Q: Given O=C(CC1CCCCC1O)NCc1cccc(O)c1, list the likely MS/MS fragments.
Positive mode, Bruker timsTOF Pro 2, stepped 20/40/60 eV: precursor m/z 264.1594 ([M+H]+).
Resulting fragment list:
[264.1601,3](C15H22NO3+)  [246.1497,51](C15H20NO2+)  [124.0763,5](C7H10NO+)  [107.0497,100](C7H7O+)  [97.1018,10](C7H13+)  [81.0707,3](C6H9+)  [79.0551,8](C6H7+)  [77.0395,26](C6H5+)
Ion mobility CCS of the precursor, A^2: 167.7
